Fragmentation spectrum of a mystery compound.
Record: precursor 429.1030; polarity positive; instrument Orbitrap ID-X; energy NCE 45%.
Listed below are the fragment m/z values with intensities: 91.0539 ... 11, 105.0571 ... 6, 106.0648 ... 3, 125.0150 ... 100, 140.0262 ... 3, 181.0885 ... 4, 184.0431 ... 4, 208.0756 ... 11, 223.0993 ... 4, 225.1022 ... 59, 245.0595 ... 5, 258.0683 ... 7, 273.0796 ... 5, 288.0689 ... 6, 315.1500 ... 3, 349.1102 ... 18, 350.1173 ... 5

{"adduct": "[M+H]+", "formula": "C22H21ClN2O3S", "smiles": "CS(=O)(=O)N(Cc1ccc(C(=O)NCc2ccccc2Cl)cc1)c1ccccc1", "name": "N-(2-chlorobenzyl)-4-{[(methylsulfonyl)anilino]methyl}benzamide"}
